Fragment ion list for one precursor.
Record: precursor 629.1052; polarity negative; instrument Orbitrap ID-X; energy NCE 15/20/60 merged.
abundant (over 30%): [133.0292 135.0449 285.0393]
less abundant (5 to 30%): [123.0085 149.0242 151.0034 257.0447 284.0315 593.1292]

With [M+Cl]- as the ion type, we get M = 629.1052 - 34.9694 = 594.1358.
Of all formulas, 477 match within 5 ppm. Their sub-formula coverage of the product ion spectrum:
C23H23FN6O12 0.0 ppm, 94%
C23H28F6O9S 0.0 ppm, 94%
C27H18N10O7 -0.3 ppm, 94%
C30H26O13 -2.6 ppm, 100%
On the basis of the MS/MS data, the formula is C30H26O13 (-2.6 ppm; 18 rings and double bonds).
Fragment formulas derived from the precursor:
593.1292 C30H25O13-, loss of hydrogen chloride (ClH)
149.0242 C8H5O3-, loss of C22H21ClO10
135.0449 C8H7O2-, loss of C22H19ClO11
133.0292 C8H5O2-, loss of C22H21ClO11
123.0085 C6H3O3-, loss of C24H23ClO10
Spectrum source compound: O=C(C=Cc1ccc(O)cc1)OCC1OC(Oc2ccc3c(=O)cc(-c4ccc(O)c(O)c4)oc3c2O)C(O)C(O)C1O, C30H26O13.
Spatial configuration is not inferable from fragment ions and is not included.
